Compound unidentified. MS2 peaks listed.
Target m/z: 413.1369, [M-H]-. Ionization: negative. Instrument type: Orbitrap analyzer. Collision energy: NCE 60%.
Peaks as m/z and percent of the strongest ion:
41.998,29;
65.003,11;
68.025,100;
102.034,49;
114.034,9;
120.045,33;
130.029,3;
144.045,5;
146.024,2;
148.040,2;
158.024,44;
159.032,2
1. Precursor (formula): C22H17N6O3-
2. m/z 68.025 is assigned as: C2H2N3-
3. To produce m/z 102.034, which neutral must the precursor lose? C15H13N5O3
4. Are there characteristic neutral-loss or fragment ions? 41.998 = cyanate
5. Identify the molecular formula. C22H18N6O3
6. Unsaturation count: 17
7. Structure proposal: c1(-c2ccco2)cc(C(=O)NCc2ccccc2Cn2cncn2)c2c(C)noc2n1
